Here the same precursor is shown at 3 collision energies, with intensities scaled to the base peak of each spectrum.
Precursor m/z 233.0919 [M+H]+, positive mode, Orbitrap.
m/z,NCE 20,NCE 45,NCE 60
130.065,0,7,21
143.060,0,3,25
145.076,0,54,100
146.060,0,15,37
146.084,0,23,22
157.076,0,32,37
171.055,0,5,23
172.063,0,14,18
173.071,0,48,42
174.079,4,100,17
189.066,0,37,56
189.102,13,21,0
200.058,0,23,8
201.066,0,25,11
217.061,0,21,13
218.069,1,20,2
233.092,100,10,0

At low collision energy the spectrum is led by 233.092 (C12H13N2O3+); at high energy, 145.076 (C9H9N2+) takes over.
formula	C12H12N2O3
smiles	COc1ccccc1-n1ncc(C(=O)O)c1C
